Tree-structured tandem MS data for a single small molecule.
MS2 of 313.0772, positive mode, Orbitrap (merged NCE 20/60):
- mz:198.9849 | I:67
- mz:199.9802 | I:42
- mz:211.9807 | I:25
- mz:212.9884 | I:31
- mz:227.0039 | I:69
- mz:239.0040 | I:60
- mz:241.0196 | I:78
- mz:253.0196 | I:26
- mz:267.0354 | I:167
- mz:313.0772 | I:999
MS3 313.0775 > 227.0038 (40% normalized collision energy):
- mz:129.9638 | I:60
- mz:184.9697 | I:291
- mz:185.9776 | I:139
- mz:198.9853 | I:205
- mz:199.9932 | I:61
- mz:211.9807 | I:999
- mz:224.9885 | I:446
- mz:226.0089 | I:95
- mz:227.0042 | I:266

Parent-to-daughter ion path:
C14H18ClN2O2S+ -(C5H10O)-> C9H8ClN2OS+
{"adduct": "[M+H]+", "formula": "C14H17ClN2O2S", "smiles": "COc1ccc(Cl)c2sc(N3CCCC(CO)C3)nc12"}
